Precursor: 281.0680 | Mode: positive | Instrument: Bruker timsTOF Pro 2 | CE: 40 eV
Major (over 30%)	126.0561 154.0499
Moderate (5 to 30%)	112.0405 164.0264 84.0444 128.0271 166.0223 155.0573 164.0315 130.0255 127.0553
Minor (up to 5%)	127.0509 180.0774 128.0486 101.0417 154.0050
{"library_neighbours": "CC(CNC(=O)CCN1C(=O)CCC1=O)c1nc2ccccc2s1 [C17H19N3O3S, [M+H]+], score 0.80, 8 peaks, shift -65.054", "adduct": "[M+H]+", "neutral_mass": "280.0615", "candidate_formulas": "C11H9FN4O4 (-0.2 ppm), C13H13ClN2O3 (-2.7 ppm), C5H15Cl2FN6O2 (-3.7 ppm), C11H12ClF3N2O (+6.1 ppm); 43 CHNOPSFCl formulas within 10 ppm", "formula": "C13H13ClN2O3", "rdbe": "8", "smiles": "O=C(CCN1C(=O)CCC1=O)Nc1ccc(Cl)cc1", "name": "N-(4-chlorophenyl)-3-(2,5-dioxopyrrolidin-1-yl)propanamide"}
